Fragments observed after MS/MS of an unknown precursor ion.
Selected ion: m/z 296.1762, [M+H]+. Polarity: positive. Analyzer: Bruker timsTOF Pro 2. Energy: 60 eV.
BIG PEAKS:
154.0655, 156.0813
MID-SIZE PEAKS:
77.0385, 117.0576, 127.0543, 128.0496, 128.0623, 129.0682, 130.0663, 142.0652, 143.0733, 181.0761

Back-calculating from [M+H]+, 296.1762 - 1.0073 yields a neutral mass of 295.1689 Da.
16 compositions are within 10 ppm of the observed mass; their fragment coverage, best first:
C8H19F2N9O +2.9 ppm, 92%
C18H21N3O +1.6 ppm, 91%
C11H18FN9 +6.8 ppm, 65%
C10H25N5O3S +3.8 ppm, 64%
C8H22FN9S -4.6 ppm, 61%
Coverage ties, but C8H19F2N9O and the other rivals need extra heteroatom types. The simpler C18H21N3O is right (+1.6 ppm; RDBE 10).
Here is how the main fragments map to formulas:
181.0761 C12H9N2+, loss of C6H13NO
156.0813 C11H10N+, loss of C7H12N2O
154.0655 C11H8N+, loss of C7H14N2O
143.0733 C10H9N+, loss of C8H13N2O
130.0663 C9H8N+, loss of C9H14N2O
128.0496 C9H6N+, loss of C9H16N2O
127.0543 C10H7+, loss of C8H15N3O
117.0576 C8H7N+, loss of C10H15N2O
77.0385 C6H5+, loss of C12H17N3O; phenyl
Structural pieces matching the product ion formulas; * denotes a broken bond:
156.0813 *CCc1ccc2ncccc2c1
154.0655 *CCc1ccc2ncccc2c1
143.0733 *Cc1ccc2ncccc2c1
130.0663 *c1ccc2ncccc2c1
So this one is rac-(1R,2R,4S,5S)-4-amino-N-[2-(quinolin-6-yl)ethyl]bicyclo[3.1.0]hexane-2-carboxamide, C18H21N3O, with SMILES NC1CC(C(=O)NCCc2ccc3ncccc3c2)C2CC12.
Be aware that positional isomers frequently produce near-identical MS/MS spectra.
